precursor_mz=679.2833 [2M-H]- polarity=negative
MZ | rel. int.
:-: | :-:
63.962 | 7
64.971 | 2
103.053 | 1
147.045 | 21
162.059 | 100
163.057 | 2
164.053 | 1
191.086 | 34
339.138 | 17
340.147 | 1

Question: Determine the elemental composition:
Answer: C16H24N2O4S
Question: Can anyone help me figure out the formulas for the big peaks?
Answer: 339.138 C16H23N2O4S-, 191.086 C7H15N2O2S-, 162.059 C6H12NO2S-, 147.045 C9H7O2-, 63.962 O2S-
Question: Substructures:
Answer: carboxylic acid; sulfonamide; benzene ring
Question: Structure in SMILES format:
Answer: CN(C(Cc1ccccc1)C(=O)O)S(=O)(=O)N1CCCCCC1
Question: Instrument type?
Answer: Bruker timsTOF Pro 2
Question: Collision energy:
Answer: 60 eV
Question: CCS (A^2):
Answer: 250.9
